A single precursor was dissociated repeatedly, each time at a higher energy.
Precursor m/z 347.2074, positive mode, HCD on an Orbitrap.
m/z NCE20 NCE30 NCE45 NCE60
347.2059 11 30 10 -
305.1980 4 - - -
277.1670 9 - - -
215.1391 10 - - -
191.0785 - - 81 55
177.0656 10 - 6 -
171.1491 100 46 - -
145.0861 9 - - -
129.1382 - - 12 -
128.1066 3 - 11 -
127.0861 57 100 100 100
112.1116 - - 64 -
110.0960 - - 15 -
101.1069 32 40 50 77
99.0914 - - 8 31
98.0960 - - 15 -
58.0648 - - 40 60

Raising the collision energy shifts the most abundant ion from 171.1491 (C9H19N2O+) to 127.0861 (C6H11N2O+).
Ionization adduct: [M+H]+. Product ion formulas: 177.0656 C9H9N2O2+, 171.1491 C9H19N2O+, 129.1382 C7H17N2+, 128.1066 C7H14NO+, 127.0861 C6H11N2O+, 112.1116 C7H14N+, 110.0960 C7H12N+, 101.1069 C5H13N2+. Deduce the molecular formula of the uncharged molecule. C18H26N4O3. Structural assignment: CC(=O)Nc1cccc(NC(=O)N2CCCN(C(=O)C(C)C)CC2)c1.
